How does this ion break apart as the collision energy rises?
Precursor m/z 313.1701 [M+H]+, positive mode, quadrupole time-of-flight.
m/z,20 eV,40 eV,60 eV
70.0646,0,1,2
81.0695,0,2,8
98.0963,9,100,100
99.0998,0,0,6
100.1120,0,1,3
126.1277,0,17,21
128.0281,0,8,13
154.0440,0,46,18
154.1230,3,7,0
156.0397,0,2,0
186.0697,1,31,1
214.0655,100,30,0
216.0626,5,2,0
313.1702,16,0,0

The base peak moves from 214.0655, C8H12N3O2S+, at the lowest energy to 98.0963, C6H12N+, at the highest.
Question: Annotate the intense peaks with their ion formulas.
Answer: 214.0655 C8H12N3O2S+; 186.0697 C7H12N3OS+; 154.0440 C6H8N3S+; 128.0281 C4H6N3S+; 126.1277 C8H16N+; 98.0963 C6H12N+
Question: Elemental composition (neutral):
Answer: C14H24N4O2S
Question: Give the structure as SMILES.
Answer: COCCn1cnnc1SC(C)C(=O)N1CCCCCC1
